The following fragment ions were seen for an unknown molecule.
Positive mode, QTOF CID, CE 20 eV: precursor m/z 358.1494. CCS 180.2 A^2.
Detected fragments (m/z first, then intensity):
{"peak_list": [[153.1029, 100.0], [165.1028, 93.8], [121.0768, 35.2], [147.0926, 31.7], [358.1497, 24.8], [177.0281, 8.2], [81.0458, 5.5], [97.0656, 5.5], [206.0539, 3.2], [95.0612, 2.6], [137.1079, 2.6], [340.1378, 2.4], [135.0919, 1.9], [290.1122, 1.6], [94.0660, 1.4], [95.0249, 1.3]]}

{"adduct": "[M+H]+", "formula": "C15H18F3N5O2", "smiles": "O=C(NCC1CCCOC1c1cn[nH]c1)c1ccnn1CC(F)(F)F"}
